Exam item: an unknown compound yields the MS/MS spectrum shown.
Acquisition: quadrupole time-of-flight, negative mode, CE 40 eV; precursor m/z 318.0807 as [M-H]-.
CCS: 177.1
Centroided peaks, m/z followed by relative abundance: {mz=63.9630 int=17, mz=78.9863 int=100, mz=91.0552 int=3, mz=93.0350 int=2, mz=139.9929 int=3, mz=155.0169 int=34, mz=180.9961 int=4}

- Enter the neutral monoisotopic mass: 319.0878
- What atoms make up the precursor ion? C16H16NO4S-
- Which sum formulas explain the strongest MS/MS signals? 180.9961 C8H5O3S-; 155.0169 C7H7O2S-; 78.9863 CH3O2S-; 63.9630 O2S-
- Annotate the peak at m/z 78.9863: CH3O2S-
- Name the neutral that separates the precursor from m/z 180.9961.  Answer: C8H11NO
- Elemental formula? C16H17NO4S
- Degrees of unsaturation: 9
- What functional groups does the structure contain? amide, methoxy, benzene ring
- Identify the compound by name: 2-methanesulfonyl-N-[(4-methoxyphenyl)methyl]benzamide
- Resolved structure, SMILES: COc1ccc(CNC(=O)c2ccccc2S(C)(=O)=O)cc1
